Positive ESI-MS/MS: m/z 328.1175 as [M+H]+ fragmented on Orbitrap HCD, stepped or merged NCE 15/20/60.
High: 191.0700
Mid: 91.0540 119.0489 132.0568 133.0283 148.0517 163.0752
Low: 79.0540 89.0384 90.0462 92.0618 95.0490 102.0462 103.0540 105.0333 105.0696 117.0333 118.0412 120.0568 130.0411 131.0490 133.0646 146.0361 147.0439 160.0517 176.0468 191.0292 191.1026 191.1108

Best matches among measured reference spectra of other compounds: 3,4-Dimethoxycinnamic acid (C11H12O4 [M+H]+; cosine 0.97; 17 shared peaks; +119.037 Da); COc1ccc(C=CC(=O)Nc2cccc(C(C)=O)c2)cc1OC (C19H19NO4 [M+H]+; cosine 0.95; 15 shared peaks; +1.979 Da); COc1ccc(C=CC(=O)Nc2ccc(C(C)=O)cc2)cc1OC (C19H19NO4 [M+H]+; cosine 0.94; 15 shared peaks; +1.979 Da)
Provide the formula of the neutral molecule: C18H17NO5
Formula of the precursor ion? C18H18NO5+
Write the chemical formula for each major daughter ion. 191.0700 C11H11O3+, 163.0752 C10H11O2+, 148.0517 C9H8O2+, 133.0283 C8H5O2+, 132.0568 C9H8O+, 119.0489 C8H7O+, 103.0540 C8H7+, 91.0540 C7H7+
To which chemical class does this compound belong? Cinnamic acids and derivatives / Cinnamic acid amides
Structure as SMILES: COc1ccc(C=CC(=O)Nc2ccccc2C(=O)O)cc1OC
Compound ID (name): tranilast
